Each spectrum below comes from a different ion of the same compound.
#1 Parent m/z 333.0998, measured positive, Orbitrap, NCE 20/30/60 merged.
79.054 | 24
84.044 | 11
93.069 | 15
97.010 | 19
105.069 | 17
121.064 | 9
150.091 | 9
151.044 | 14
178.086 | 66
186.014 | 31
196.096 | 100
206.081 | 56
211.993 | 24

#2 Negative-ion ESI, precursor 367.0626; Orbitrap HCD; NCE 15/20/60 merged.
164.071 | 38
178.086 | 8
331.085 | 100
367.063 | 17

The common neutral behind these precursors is 332.0925 from 333.0998 as [M+H]+, 332.0932 from 367.0626 as [M+Cl]-.
1. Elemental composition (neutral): C17H17ClN2O3
2. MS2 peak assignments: from the [M+H]+ precursor, 206.081 C11H12NO3+; 178.086 C10H12NO2+; 105.069 C8H9+; 93.069 C7H9+; 79.054 C6H7+
3. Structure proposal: O=C(CN1C(=O)C2C3CCC(C3)C2C1=O)Nc1cccc(Cl)c1
